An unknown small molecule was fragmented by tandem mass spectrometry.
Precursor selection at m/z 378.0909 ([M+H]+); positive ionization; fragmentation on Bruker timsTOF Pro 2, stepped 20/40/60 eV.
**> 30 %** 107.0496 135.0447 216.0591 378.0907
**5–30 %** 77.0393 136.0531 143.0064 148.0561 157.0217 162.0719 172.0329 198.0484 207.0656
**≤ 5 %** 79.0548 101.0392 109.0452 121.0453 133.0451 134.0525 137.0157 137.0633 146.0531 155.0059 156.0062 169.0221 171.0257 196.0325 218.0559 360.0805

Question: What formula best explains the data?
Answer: C19H17ClFNO4
Question: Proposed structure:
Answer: O=C(O)c1ccc(CC(=O)N2CCOC(c3ccc(F)cc3Cl)C2)cc1
